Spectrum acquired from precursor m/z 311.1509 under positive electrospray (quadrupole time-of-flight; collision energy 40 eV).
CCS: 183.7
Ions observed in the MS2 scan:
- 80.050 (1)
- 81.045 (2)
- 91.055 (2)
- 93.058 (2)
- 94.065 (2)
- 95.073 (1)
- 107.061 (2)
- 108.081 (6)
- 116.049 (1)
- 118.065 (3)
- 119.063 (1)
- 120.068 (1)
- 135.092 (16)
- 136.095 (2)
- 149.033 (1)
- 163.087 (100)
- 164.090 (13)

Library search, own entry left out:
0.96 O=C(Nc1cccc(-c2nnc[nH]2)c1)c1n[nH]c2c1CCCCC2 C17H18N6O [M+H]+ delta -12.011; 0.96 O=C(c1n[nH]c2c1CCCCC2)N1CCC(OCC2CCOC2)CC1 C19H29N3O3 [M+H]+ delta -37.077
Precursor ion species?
[M+H]+
So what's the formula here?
C17H18N4O2
Proposed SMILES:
C1NC(=O)c2cc(NC(=O)c3n[nH]c4c3CCCCC4)ccc21
